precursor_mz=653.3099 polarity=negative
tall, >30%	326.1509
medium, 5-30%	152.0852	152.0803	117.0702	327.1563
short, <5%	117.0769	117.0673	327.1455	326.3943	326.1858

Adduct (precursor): [2M-H]-
Give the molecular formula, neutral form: C18H21N3O3
Major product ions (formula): 326.1509 C18H20N3O3-, 117.0702 C9H9-
What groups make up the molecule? carboxylic acid, amide, benzene ring, pyrrolidine, pyrazole
Structure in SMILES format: CC(C)n1ccc(C(=O)N2CC(C(=O)O)C(c3ccccc3)C2)n1
Instrument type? Bruker timsTOF Pro 2
Energy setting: 40 eV
CCS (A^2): 252.3
